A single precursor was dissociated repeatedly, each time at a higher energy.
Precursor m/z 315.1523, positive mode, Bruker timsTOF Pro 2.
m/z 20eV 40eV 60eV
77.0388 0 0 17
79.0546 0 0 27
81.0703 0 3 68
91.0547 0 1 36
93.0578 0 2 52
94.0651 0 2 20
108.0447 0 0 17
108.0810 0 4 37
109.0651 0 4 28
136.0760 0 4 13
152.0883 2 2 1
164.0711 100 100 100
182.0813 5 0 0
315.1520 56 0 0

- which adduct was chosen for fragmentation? [M+H]+
- Top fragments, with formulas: 164.0711 C9H10NO2+, 136.0760 C8H10NO+, 108.0810 C7H10N+, 108.0447 C6H6NO+, 94.0651 C6H8N+, 93.0578 C6H7N+
- What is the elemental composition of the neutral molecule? C15H20F2N2O3
- Proposed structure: N1(C(=O)c2cc(C)c(CC)nc2O)CCC(O)(C(F)F)CC1
